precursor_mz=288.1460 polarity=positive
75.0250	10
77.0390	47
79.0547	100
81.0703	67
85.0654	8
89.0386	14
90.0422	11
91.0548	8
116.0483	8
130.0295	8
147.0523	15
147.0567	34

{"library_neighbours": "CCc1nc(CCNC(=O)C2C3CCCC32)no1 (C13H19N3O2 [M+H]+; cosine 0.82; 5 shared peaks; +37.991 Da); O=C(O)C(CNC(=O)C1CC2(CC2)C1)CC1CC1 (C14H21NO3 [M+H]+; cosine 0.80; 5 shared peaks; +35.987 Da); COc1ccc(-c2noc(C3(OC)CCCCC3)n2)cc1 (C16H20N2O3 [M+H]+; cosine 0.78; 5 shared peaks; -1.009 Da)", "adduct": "[M+H]+", "formula": "C14H17N5O2", "smiles": "C1(Cn2nnc(-c3ccc(C(N)=O)cc3)n2)CCCCO1", "instrument": "Bruker timsTOF Pro 2", "collision_energy": "60 eV", "ccs": "172.9"}
